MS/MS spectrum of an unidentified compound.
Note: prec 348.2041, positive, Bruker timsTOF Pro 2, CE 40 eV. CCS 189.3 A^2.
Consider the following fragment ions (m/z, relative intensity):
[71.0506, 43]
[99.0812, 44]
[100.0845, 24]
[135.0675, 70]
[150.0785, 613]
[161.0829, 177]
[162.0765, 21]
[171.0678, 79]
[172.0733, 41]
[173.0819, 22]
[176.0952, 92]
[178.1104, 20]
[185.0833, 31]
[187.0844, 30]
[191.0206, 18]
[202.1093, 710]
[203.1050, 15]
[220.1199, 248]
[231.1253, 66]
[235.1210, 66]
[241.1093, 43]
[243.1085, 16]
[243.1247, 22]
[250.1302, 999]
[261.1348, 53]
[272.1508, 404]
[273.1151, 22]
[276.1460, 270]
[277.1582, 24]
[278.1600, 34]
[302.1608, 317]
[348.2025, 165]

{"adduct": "[M+H]+", "neutral_mass": "347.1957", "precursor_ion": "C17H26N5O3+", "fragments": "250.1302 C11H16N5O2+, 202.1093 C10H12N5+, 150.0785 C6H8N5+", "formula": "C17H25N5O3", "rdbe": "8", "groups": "alcohol, imidazole, pyrimidine", "smiles": "CCOC1CC(N(C)c2ncnc3c2ncn3CC2(CO)COC2)C1"}
